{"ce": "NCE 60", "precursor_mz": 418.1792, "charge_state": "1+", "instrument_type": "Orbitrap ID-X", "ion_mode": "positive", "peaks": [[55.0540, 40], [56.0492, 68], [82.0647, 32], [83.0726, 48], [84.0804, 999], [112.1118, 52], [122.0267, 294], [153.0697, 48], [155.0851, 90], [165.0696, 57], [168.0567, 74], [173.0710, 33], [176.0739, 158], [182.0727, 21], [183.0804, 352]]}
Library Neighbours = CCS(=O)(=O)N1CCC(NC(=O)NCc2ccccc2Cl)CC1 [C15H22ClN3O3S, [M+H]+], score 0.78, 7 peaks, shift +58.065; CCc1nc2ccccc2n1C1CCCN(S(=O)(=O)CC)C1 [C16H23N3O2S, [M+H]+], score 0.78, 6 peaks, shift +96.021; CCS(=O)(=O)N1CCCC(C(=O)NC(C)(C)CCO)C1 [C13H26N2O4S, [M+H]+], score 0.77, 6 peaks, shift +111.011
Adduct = [M+H]+
Formula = C21H27N3O4S
Precursor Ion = C21H28N3O4S+
Fragments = 183.0804 C13H11O+; 176.0739 C7H14NO2S+; 165.0696 C13H9+; 153.0697 C12H9+; 122.0267 C3H8NO2S+; 84.0804 C5H10N+; 83.0726 C5H9N+; 56.0492 C3H6N+
Groups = sulfonamide; urea; benzene ring; piperidine
Smiles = CCS(=O)(=O)N1CCC(NC(=O)NCc2cccc(Oc3ccccc3)c2)CC1
